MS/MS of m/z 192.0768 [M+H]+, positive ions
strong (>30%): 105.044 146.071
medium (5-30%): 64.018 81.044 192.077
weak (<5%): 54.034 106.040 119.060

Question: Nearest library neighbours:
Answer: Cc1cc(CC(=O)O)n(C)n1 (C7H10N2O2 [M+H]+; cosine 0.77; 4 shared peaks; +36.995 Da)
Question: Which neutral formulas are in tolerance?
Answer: C9H9N3O2 (+0.2 ppm)
Question: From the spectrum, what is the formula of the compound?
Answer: C9H9N3O2
Question: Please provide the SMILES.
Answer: c1c(C)nn2c(C(=O)O)cc(C)nc12
Question: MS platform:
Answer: Orbitrap ID-X
Question: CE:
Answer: NCE 45%
